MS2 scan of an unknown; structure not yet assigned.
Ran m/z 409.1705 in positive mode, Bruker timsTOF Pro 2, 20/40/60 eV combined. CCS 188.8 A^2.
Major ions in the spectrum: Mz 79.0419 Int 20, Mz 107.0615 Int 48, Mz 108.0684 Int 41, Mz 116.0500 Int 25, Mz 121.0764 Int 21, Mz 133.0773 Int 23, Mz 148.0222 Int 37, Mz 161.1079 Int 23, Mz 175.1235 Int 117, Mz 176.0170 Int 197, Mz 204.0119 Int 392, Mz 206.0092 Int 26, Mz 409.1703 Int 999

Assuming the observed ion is [M+H]+, M is 409.1705 - 1.0073 = 408.1632 Da.
155 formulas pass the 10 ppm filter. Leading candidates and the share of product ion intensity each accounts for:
C19H25FN4O3S +0.2 ppm, 100%
C12H25N8O6P -0.6 ppm, 97%
C20H29N2O3PS -1.0 ppm, 97%
C15H24N10S2 +1.3 ppm, 100%
C22H24N4O2S +3.0 ppm, 100%
Fragment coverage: C22H24N4O2S equals C15H24N10S2. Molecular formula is C22H24N4O2S (+3.0 ppm, RDBE 13).
Product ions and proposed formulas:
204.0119 C10H6NO2S+, loss of C12H19N3
176.0170 C9H6NOS+, loss of C13H19N3O
175.1235 C11H15N2+, loss of C11H10N2O2S
148.0222 C8H6NS+, loss of C14H19N3O2
108.0684 C6H8N2+, loss of C16H17N2O2S
107.0615 C6H7N2+, loss of C16H18N2O2S
Pieces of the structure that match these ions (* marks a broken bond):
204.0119 *C(=O)c1cccc(Oc2nccs2)c1
176.0170 *c1cccc(Oc2nccs2)c1
175.1235 *CC1CCN(c2ccncc2)CC1
Hit: N-methyl-N-{[1-(pyridin-4-yl)piperidin-4-yl]methyl}-3-(1,3-thiazol-2-yloxy)benzamide, C22H24N4O2S, CN(CC1CCN(c2ccncc2)CC1)C(=O)c1cccc(Oc2nccs2)c1
